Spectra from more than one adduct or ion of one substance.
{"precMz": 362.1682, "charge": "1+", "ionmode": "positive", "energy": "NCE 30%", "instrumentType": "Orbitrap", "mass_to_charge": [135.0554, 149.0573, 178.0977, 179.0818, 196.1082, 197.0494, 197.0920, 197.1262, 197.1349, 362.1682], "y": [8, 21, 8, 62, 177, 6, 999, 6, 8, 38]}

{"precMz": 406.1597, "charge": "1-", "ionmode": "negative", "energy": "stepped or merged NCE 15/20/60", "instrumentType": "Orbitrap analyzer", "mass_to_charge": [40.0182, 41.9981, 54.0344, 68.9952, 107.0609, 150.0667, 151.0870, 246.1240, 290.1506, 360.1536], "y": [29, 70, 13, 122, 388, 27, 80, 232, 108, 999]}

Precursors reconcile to 361.1609 from 362.1682 as [M+H]+; 361.1615 from 406.1597 as [M+HCOO]-.
Top-ranked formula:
C16H22F3N3O3
Top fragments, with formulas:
from the [M+H]+ precursor, 196.1082 C9H14N3O2+, 179.0818 C9H11N2O2+
Putative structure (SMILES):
c1(C(=O)NC2CCC(O)(C(F)(F)F)CC2)n[nH]c2c1CC(C)OC2C
